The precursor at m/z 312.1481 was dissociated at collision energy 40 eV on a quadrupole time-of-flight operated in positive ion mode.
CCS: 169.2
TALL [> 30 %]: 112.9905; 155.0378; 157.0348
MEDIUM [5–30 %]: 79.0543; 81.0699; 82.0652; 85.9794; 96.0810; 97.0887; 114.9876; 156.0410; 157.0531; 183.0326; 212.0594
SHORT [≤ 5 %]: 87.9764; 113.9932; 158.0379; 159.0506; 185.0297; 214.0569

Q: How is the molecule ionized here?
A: [M+H]+
Q: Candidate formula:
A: C15H22ClN3O2
Q: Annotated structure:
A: COCC1(C)CCN(C(=O)c2nc(C(C)C)ncc2Cl)C1
Q: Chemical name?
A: 5-chloro-4-[3-(methoxymethyl)-3-methylpyrrolidine-1-carbonyl]-2-(propan-2-yl)pyrimidine
